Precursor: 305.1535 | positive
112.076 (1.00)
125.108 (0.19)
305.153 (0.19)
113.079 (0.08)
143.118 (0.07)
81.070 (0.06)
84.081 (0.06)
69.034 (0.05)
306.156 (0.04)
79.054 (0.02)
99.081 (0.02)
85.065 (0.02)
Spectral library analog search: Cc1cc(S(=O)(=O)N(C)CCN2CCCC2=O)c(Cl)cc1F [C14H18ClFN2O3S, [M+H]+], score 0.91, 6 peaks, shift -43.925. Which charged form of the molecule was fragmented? [M+H]+. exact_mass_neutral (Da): 304.1457. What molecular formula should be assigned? C13H24N2O4S. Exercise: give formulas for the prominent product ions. 143.118 C7H15N2O+, 125.108 C7H13N2+, 112.076 C6H10NO+, 84.081 C5H10N+, 81.070 C6H9+, 69.034 C4H5O+. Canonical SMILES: CC1CCC(CS(=O)(=O)N(C)CCN2CCCC2=O)O1. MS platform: Bruker timsTOF Pro 2. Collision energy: stepped 20/40/60 eV. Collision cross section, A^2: 165.2.
